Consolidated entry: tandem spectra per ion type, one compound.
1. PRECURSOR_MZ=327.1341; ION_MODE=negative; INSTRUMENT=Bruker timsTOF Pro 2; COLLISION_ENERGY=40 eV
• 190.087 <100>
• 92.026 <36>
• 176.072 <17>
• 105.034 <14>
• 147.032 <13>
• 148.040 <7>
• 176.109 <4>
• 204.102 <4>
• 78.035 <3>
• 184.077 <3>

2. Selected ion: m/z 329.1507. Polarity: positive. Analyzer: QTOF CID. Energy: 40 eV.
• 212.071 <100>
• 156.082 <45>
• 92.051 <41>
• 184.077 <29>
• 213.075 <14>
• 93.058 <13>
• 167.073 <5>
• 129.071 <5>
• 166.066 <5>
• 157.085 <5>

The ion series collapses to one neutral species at 328.1414 from 327.1341 as [M-H]-, 328.1434 from 329.1507 as [M+H]+.
{"formula": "C18H20N2O4", "fragments": "from the [M-H]- precursor, 190.087 C11H12NO2-, 176.072 C10H10NO2-, 147.032 C8H5NO2-, 105.034 C7H5O-, 92.026 C6H4O-", "smiles": "CC(C)C(NC(=O)c1cccc(OCc2cccnc2)c1)C(=O)O"}
